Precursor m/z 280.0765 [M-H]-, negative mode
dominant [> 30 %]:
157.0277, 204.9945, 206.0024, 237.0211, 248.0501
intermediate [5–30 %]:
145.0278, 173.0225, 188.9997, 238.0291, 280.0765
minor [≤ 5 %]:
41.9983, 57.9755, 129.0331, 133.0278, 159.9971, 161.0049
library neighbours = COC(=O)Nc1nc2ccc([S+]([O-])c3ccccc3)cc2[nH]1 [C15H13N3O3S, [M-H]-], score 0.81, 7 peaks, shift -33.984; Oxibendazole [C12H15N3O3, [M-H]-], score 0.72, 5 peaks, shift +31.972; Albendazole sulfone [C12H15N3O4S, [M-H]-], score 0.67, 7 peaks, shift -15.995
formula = C12H15N3O3S
fragments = 248.0501 C11H10N3O2S-, 204.9945 C8H3N3O2S-, 157.0277 C8H3N3O-
class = Benzimidazoles
name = Ricobendazole
smiles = CCC[S+]([O-])c1ccc2nc(NC(=O)OC)[nH]c2c1
instrument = Orbitrap ID-X, MSn scans merged into one pseudo-MS2
collision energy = NCE 15/20/40/60 merged
